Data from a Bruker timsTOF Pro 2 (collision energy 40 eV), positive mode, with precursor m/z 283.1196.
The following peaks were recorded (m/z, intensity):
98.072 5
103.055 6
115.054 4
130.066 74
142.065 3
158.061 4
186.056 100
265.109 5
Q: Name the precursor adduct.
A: [M+H]+
Q: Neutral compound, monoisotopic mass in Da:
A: 282.1117
Q: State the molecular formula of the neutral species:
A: C15H14N4O2
Q: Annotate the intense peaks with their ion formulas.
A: 265.109 C15H13N4O+; 186.056 C11H8NO2+; 158.061 C10H8NO+; 130.066 C9H8N+; 98.072 C4H8N3+
Q: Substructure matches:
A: amide; benzene ring; pyridine; pyrazole
Q: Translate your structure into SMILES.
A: Cc1c(C(=O)Nc2cnn(C)c2)c(O)nc2ccccc12
Q: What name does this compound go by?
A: 2-hydroxy-4-methyl-N-(1-methyl-1H-pyrazol-4-yl)quinoline-3-carboxamide
